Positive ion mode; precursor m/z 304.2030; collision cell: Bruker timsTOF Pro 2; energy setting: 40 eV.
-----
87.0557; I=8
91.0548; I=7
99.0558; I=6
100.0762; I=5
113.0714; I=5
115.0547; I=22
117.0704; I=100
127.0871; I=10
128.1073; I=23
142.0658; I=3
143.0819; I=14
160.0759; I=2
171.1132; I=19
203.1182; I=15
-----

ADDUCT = [M+H]+
FORMULA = C17H25N3O2
GROUPS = tertiary amine, urea, benzene ring
SMILES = O=C(NCCN1CCCOCC1)NCC1Cc2ccccc21
